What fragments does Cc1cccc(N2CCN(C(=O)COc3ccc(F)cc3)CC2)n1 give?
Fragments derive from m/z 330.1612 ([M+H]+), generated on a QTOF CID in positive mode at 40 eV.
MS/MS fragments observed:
Small peaks	196.0773
Mid-size peaks	85.0529, 92.0502, 95.0299, 97.0454, 108.0690, 109.0764, 125.0402, 161.1076
Big peaks	121.0766, 133.0765, 135.0921
